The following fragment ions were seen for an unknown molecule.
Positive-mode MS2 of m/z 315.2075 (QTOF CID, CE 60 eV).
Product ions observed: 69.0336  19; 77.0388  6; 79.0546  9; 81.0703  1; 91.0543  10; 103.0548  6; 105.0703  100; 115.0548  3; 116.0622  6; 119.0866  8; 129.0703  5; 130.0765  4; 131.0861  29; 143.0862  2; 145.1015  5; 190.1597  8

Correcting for [M+H]+, the parent compound comes out at 315.2075 - 1.0073 = 314.2002 Da.
18 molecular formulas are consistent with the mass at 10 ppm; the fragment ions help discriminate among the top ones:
C12H26N8S +0.3 ppm, 82%
C16H27FN2O3 -1.1 ppm, 73%
C19H26N2O2 +2.5 ppm, 98%
C12H23FN8O +7.4 ppm, 94%
C14H24F2N6 -9.0 ppm, 85%
Looks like C19H26N2O2 is the answer: fragments fit, +2.5 ppm, RDBE 8.
Assigned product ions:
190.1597 C13H20N+, loss of C6H7NO2
131.0861 C10H11+, loss of C9H16N2O2
119.0866 C9H11+, loss of C10H16N2O2
105.0703 C8H9+, loss of C11H18N2O2
91.0543 C7H7+, loss of C12H20N2O2; benzyl/tropylium
79.0546 C6H7+, loss of C13H20N2O2
69.0336 C4H5O+, loss of C15H22N2O
So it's Cc1ccc(CC2CCCN(C(=O)CNC(=O)C3CC3)C2)cc1, which fits C19H26N2O2.
